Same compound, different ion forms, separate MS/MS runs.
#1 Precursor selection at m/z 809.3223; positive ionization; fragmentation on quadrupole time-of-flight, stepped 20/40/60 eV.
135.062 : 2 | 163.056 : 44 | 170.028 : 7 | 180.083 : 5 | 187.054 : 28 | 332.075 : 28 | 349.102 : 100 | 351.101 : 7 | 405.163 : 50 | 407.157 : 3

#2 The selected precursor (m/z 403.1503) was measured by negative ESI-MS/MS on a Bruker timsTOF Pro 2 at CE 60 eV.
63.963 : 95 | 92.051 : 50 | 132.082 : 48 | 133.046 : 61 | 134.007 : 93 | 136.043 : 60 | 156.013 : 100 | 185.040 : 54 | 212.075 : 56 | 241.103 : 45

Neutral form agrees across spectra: 404.1575 from 809.3223 as [2M+H]+, 404.1576 from 403.1503 as [M-H]-.
What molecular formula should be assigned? C21H25FN2O3S
Can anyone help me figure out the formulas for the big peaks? from the [M-H]- precursor, 156.013 C6H6NO2S-, 136.043 C4H10NO2S-, 134.007 C7H4NS-, 133.046 C9H6F-, 63.963 O2S-
In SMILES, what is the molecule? CC(C)(C)NS(=O)(=O)c1ccccc1CNC(=O)C1CC1c1ccc(F)cc1
Best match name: (1R,2R)-N-{[2-(tert-butylsulfamoyl)phenyl]methyl}-2-(4-fluorophenyl)cyclopropane-1-carboxamide
